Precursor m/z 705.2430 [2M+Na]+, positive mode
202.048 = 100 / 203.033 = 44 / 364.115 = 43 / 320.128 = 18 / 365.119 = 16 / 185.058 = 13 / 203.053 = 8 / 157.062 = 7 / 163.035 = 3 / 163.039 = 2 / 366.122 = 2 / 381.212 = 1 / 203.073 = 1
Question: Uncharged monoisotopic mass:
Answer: 341.1263
Question: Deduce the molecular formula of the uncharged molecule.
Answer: C19H19NO5
Question: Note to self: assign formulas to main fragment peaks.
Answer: 364.115 C19H19NNaO5+; 203.033 C11H7O4+; 202.048 C9H9NNaO3+
Question: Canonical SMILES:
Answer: Cc1cc(C)cc(C(NC(=O)c2cccc3c2OCCO3)C(=O)O)c1
Question: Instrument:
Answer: Bruker timsTOF Pro 2
Question: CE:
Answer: 60 eV
Question: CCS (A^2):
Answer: 265.7
